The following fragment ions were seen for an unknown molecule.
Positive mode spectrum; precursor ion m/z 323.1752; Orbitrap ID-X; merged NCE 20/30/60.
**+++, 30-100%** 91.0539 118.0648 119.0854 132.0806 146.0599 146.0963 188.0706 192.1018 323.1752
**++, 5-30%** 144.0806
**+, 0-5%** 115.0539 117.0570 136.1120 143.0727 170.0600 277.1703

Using [M+H]+, the arithmetic 323.1752 - 1.0073 gives 322.1679 Da for M.
Within 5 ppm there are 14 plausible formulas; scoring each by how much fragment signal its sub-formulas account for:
C20H22N2O2 -0.6 ppm, 100%
C15H23ClN6 +2.0 ppm, 72%
C13H22N8S -2.8 ppm, 90%
C17H23FN2O3 -4.2 ppm, 99%
C20H22N2O2 accounts for the largest share of fragment intensity and is selected (-0.6 ppm, RDBE 11).
Going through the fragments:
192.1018 C11H14NO2+, loss of C9H9N
188.0706 C11H10NO2+, loss of C9H13N
146.0963 C10H12N+, loss of C10H11NO2
146.0599 C9H8NO+, loss of C11H15NO
132.0806 C9H10N+, loss of C11H13NO2
118.0648 C8H8N+, loss of C12H15NO2
91.0539 C7H7+, loss of C13H16N2O2; benzyl/tropylium
Observed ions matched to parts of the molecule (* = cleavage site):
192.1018 *C(NCC(C)c1ccccc1)C(=O)O
188.0706 *C(Cc1c[nH]c2ccccc12)C(=O)O
146.0963 *C(*)NCC(C)c1ccccc1
118.0648 *c1c[nH]c2ccccc12
The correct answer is N-(2-phenylpropyl)tryptophan, C20H22N2O2, SMILES CC(CNC(Cc1c[nH]c2ccccc12)C(=O)O)c1ccccc1.
Note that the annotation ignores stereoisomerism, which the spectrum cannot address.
